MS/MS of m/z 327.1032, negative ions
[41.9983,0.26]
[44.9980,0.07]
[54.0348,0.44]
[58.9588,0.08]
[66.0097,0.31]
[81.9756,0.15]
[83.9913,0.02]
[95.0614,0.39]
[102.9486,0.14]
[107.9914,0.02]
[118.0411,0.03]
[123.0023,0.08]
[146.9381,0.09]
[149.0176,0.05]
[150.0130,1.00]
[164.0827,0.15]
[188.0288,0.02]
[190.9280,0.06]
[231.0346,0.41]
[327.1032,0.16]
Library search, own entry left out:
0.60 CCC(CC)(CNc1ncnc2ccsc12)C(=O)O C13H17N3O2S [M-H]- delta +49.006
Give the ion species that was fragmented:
[M-H]-
What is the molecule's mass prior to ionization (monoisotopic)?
328.1106
Molecular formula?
C15H16N6OS
Q: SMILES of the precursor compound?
c1(C(=O)NC2CN(c3ncnc4ccsc34)C2)cc(C)nn1C
Instrument:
Orbitrap ID-X, MSn scans merged into one pseudo-MS2
Energy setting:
merged NCE 20/30/40/60
